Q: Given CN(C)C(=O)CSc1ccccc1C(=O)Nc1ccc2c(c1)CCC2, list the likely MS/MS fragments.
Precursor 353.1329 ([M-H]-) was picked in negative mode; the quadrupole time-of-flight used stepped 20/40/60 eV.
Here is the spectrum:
above 30% of base peak: m/z 132.0836; 220.0450 [C11H10NO2S-]
5-30%: m/z 220.0501
